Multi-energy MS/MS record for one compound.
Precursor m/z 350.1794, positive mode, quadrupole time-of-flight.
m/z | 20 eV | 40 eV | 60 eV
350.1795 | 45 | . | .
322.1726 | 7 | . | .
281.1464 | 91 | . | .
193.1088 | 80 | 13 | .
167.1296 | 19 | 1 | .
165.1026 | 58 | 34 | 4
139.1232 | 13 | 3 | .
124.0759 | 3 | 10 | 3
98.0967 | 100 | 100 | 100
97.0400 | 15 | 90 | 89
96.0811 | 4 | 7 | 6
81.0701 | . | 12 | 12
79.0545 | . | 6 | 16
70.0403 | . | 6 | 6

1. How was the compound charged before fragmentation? [M+H]+
2. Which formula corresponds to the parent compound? C17H21F2N5O
3. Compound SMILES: O=C(NCCc1ccc(F)c(F)c1)N1CCC(Cn2ccnn2)CC1
